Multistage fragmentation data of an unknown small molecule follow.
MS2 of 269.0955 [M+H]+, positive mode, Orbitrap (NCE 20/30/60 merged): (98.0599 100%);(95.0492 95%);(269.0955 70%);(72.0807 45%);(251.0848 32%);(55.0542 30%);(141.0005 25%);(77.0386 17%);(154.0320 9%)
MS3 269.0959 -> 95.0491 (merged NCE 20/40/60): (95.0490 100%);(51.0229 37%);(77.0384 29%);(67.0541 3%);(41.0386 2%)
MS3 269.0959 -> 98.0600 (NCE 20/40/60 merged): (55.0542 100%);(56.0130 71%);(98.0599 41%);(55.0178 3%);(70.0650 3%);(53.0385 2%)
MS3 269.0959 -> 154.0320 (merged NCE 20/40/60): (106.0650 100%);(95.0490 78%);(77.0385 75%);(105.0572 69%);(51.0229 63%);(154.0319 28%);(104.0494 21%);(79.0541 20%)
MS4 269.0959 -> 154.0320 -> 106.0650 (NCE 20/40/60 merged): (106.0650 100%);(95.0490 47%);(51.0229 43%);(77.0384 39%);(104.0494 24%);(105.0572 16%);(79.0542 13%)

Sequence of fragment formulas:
C12H17N2O3S+ -(C6H10N2O2S)-> C6H7O+
C12H17N2O3S+ -(C7H9NO2S)-> C5H8NO+
C12H17N2O3S+ -(C5H9NO2)-> C7H8NOS+ -(OS)-> C7H8N+
formula: C12H16N2O3S
smiles: O=C(CNS(=O)(=O)c1ccccc1)N1CCCC1
